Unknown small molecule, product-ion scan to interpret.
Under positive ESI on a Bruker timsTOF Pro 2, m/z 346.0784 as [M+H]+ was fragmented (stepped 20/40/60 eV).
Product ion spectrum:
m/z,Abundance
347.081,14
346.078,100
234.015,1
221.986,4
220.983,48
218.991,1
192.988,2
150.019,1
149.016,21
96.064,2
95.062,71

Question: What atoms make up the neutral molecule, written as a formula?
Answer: C17H16ClN3OS
Question: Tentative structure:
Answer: CN(Cc1cnn(C)c1)C(=O)c1ccc(-c2ccc(Cl)cc2)s1
Question: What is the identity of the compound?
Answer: 5-(4-chlorophenyl)-N-methyl-N-[(1-methyl-1H-pyrazol-4-yl)methyl]thiophene-2-carboxamide
